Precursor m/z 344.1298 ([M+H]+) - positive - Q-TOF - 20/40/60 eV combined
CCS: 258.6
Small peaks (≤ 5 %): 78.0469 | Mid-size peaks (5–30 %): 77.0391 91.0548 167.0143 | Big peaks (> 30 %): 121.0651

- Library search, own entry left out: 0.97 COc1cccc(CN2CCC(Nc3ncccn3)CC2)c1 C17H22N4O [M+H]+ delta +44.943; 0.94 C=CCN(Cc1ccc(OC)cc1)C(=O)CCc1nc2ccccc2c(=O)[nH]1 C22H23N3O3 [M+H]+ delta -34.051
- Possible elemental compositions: C19H18FNO4 (+1.6 ppm), C12H26NO6PS (+2.0 ppm), C11H22FN3O6S (+3.5 ppm), C11H23ClFN5O2S (-5.8 ppm), C9H22ClN7O3S (+9.3 ppm); 66 CHNOPSFCl formulas within 10 ppm
- So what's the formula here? C19H18FNO4
- Fragmentation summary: 167.0143 C8H4FO3+; 121.0651 C8H9O+; 78.0469 C6H6+; 77.0391 C6H5+
- What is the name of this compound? 4-{cyclopropyl[(4-methoxyphenyl)methyl]carbamoyl}-3-fluorobenzoic acid
- Translate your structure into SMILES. COc1ccc(CN(C(=O)c2ccc(C(=O)O)cc2F)C2CC2)cc1
